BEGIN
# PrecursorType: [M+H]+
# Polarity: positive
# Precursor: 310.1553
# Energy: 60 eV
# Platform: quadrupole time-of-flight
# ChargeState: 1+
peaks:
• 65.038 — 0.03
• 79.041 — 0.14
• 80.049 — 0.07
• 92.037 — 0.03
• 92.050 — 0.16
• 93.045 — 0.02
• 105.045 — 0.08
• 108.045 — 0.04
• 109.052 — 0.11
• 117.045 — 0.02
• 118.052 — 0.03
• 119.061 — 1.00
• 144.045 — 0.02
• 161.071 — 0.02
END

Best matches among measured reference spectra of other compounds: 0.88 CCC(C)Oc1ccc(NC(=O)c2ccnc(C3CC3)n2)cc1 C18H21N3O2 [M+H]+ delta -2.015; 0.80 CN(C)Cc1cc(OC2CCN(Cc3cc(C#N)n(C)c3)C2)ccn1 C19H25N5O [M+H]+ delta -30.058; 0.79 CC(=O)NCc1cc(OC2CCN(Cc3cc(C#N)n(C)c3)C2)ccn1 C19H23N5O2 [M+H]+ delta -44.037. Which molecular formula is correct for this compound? C18H19N3O2. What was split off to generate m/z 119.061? C11H13NO2. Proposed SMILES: O=C(Nc1ccc(OCC2CC2)cc1)c1ccnc(C2CC2)n1.
